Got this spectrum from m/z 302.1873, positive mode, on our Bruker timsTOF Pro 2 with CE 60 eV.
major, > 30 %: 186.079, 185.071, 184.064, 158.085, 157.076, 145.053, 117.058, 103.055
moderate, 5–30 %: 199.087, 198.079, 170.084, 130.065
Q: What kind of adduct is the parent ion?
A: [M+H]+
Q: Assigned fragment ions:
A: 186.079 C11H10N2O+; 185.071 C11H9N2O+; 158.085 C10H10N2+; 157.076 C10H9N2+; 145.053 C9H7NO+
Q: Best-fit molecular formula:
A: C17H23N3O2
Q: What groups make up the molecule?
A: methoxy; tertiary amine; aniline nitrogen; benzene ring; pyridine; morpholine
Q: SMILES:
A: C1C(CN(C)C)OCCN1c1nccc2c(OC)cccc12
